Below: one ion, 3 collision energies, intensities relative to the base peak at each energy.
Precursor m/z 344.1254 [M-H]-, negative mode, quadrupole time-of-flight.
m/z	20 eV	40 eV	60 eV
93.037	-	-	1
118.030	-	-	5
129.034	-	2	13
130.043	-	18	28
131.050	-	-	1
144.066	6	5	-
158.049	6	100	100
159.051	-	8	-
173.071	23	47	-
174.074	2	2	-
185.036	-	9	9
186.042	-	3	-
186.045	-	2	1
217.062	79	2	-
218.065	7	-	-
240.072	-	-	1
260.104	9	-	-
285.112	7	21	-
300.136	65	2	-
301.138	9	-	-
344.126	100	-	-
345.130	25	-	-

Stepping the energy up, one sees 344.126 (C17H18N3O5-) lose its lead to 158.049 (C9H6N2O-).
- Assigned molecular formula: C17H19N3O5
- Proposed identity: 2-{4-[3-(4-methoxyphenyl)-1H-pyrazole-4-carbonyl]morpholin-2-yl}acetic acid
- Which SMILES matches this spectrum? COc1ccc(-c2n[nH]cc2C(=O)N2CCOC(CC(=O)O)C2)cc1
